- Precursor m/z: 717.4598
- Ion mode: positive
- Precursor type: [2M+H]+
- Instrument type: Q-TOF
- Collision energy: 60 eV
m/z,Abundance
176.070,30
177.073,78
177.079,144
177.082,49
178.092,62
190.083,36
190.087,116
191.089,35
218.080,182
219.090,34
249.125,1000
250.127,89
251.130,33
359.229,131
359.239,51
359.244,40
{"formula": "C21H30N2O3", "groups": "amide, lactam, benzene ring, long alkyl chain", "smiles": "C1CCCCCC(N(C)C(=O)COc2ccc(N3CCCC3=O)cc2)C1"}
